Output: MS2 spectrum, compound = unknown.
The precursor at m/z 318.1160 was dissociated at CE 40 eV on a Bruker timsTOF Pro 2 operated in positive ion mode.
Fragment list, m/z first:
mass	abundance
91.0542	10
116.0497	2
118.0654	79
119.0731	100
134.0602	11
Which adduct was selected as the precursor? [M+H]+
Which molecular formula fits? C17H19NO3S
What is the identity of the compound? 1-(2-methoxy-4,5-dimethylbenzenesulfonyl)-2,3-dihydro-1H-indole
What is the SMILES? COc1cc(C)c(C)cc1S(=O)(=O)N1CCc2ccccc21
